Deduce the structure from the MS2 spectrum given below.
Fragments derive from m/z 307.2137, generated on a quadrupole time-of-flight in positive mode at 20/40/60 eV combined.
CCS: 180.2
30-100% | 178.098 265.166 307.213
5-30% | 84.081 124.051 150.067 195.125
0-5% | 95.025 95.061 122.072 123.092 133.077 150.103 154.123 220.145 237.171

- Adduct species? [M+H]+
- Give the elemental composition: C16H26N4O2
- Structure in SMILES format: CCCC(=O)NC1CCCN(c2cncc(OC(C)C)n2)C1
